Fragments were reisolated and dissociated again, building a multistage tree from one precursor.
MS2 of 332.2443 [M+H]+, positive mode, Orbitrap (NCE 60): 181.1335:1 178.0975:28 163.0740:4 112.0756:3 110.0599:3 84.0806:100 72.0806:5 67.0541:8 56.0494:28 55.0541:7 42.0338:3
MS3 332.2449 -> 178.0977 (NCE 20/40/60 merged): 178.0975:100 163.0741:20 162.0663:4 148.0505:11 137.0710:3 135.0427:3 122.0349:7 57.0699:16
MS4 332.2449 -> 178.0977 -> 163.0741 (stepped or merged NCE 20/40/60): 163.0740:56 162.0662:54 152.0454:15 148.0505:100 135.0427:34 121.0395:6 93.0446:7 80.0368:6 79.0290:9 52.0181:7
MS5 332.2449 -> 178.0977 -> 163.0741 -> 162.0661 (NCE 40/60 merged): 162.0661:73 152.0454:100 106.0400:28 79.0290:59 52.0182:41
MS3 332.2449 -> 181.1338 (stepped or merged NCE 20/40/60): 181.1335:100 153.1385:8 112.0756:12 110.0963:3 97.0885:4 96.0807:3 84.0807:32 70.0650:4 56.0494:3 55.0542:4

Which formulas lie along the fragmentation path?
C18H30N5O+ -(C9H18N2)-> C9H12N3O+ -(CH3)-> C8H9N3O+ -(H)-> C8H8N3O+
C18H30N5O+ -(C8H13N3)-> C10H17N2O+
Q: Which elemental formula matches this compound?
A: C18H29N5O
Q: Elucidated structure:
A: C(=O)(Nc1cnc(C(C)(C)C)nc1)N1CCCC(N2CCCC2)C1
